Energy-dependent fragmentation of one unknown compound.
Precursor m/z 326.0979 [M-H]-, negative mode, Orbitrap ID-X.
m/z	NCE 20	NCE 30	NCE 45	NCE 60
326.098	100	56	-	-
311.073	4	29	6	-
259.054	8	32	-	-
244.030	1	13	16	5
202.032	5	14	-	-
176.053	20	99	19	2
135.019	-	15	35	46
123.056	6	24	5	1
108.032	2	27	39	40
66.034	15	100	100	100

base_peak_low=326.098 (C17H16N3O2S-); base_peak_high=66.034 (C4H4N-)
{"fragments": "311.073 C16H13N3O2S-; 259.054 C13H11N2O2S-; 244.030 C12H8N2O2S-; 202.032 C11H8NOS-; 176.053 C10H10NS-; 135.019 C6H3N2O2-; 123.056 C6H7N2O-; 108.032 C5H4N2O-", "formula": "C17H17N3O2S", "smiles": "COc1ccc(NC(=O)CC(c2ccsc2)n2cccc2)cn1"}
